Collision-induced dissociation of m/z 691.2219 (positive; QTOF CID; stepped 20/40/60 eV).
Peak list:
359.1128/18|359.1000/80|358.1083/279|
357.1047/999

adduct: [2M+Na]+
neutral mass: 334.1151
formula: C17H19FN2O2S
precursor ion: C34H38F2N4NaO4S2+
